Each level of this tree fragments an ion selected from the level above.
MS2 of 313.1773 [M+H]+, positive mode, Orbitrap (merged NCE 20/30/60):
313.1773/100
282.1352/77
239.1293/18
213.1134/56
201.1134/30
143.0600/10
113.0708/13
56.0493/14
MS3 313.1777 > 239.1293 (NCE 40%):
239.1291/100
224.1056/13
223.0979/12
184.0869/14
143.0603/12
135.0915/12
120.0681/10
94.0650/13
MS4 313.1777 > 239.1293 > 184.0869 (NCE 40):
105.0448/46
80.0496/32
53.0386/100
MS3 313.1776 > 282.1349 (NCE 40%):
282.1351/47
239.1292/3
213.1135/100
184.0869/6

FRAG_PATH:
C16H21N6O+ -(C2H6N2O)-> C14H15N4+ -(C3H5N)-> C11H10N3+
C16H21N6O+ -(CH5N)-> C15H16N5O+
Question: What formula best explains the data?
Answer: C16H20N6O
Question: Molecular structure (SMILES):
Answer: CNC(=O)NC1CN(c2nc(-c3ccncc3)nc(C)c2C)C1
